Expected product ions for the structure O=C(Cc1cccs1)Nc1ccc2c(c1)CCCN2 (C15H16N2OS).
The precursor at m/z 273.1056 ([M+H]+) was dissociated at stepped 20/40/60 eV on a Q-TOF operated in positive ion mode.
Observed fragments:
273.1063=100 "C15H17N2OS+",245.0743=19 "C13H13N2OS+",175.0872=23 "C10H11N2O+",161.0712=9 "C9H9N2O+",149.1073=18 "C9H13N2+",147.0924=72 "C9H11N2+",147.0558=26 "C8H7N2O+",132.0727=14,121.0767=37 "C7H9N2+",99.0265=32 "C5H7S+",97.0108=49 "C5H5S+",94.0653=8
